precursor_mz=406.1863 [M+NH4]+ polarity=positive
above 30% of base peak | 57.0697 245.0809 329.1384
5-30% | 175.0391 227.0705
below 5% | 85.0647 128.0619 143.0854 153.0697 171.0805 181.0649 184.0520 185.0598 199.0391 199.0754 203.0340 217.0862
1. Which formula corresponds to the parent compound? C21H24O7
2. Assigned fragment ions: 329.1384 C19H21O5+; 245.0809 C14H13O4+; 227.0705 C14H11O3+; 199.0754 C13H11O2+; 175.0391 C10H7O3+; 171.0805 C12H11O+; 85.0647 C5H9O+; 57.0697 C4H9+
3. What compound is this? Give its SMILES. CCC(C)C(=O)OC1C(OC(C)=O)c2c(ccc3ccc(=O)oc23)OC1(C)C
4. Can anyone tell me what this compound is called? Visnadine
5. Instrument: Orbitrap ID-X
6. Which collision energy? NCE 15/20/60 merged
